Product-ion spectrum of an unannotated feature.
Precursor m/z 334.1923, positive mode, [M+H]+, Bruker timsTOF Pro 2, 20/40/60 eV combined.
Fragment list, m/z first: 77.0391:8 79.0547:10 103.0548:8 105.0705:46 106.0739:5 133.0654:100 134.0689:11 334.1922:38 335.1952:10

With [M+H]+ as the ion type, we get M = 334.1923 - 1.0073 = 333.1850.
26 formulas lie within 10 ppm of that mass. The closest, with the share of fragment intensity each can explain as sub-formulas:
C18H24FN3O2 -0.7 ppm, 89%
C21H23N3O +2.7 ppm, 87%
C11H21F2N9O +3.9 ppm, 89%
Tie-break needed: C21H23N3O = C18H24FN3O2 on fragment coverage. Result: C21H23N3O (+2.7 ppm, RDBE 12).
Assign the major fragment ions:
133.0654 C9H9O+, loss of C12H15N3
105.0705 C8H9+, loss of C13H15N3O
103.0548 C8H7+, loss of C13H17N3O
77.0391 C6H5+, loss of C15H19N3O; phenyl
Cleaved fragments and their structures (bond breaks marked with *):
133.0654 *C(=O)c1ccc(C)cc1C
105.0705 *c1ccc(C)cc1C
103.0548 *c1ccc(C)cc1C
Structure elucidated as c1(C)ccc(C(=O)N2CCC(c3nc4ccccc4[nH]3)CC2)c(C)c1; its formula is C21H23N3O.
